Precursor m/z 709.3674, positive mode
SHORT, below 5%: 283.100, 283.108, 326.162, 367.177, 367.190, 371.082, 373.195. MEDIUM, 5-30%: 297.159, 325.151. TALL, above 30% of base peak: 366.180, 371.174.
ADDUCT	[2M+Na]+
FORMULA	C19H25N3O3
SMILES	c1(C)noc(C(C)C)c1NC(=O)N1CCC(c2ccc(OC)cc2)C1
INSTRUMENT	Bruker timsTOF Pro 2
COLLISION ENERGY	40 eV
CCS	281.9
